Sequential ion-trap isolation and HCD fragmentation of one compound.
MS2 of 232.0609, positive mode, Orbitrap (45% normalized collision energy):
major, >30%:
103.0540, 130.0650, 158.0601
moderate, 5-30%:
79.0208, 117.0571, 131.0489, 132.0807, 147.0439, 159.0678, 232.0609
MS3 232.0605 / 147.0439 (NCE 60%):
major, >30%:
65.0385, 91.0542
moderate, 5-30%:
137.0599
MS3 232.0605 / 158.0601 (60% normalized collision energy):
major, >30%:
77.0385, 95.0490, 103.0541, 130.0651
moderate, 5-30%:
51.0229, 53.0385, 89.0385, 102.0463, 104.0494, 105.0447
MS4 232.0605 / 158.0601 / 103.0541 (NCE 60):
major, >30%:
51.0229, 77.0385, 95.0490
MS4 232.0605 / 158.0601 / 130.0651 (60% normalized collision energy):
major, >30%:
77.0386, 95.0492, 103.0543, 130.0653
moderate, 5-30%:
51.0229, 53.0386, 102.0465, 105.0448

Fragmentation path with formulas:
C12H10NO4+, minus C2H2O3 gives C10H8NO+, minus C2HNO gives C8H7+
C12H10NO4+, minus C2H2O3 gives C10H8NO+, minus CO gives C9H8N+
1. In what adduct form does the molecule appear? [M+H]+
2. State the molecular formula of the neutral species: C12H9NO4
3. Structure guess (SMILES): O=C(O)c1cc(-c2ccc3c(c2)CCO3)on1
